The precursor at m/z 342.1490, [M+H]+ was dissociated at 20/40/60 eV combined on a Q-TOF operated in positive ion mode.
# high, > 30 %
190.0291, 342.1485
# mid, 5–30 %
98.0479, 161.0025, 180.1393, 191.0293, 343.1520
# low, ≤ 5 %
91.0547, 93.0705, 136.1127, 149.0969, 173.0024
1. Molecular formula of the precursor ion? C15H24N3O4S+
2. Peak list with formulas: 180.1393 C11H18NO+; 173.0024 C5H5N2O3S+; 161.0025 C4H5N2O3S+; 136.1127 C9H14N+; 98.0479 C4H6N2O+
3. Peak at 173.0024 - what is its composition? C5H5N2O3S+
4. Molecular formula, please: C15H23N3O4S
5. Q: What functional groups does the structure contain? aniline nitrogen, sulfonamide, pyrrolidine
6. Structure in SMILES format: Cc1onc(N)c1S(=O)(=O)N1CC2(CCOCC2)C2CCCC21
